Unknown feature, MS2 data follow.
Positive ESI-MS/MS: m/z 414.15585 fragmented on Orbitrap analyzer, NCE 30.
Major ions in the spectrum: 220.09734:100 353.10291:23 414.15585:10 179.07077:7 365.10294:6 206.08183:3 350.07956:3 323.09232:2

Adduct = [M+H]+
Formula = C22H23NO7
Groups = lactone, methoxy, tertiary amine, benzene ring
Smiles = O(C)c1ccc2c(c1OC)C(=O)OC2C1c2c(cc3c(c2OC)OCO3)CCN1C
Name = Gnoscopine
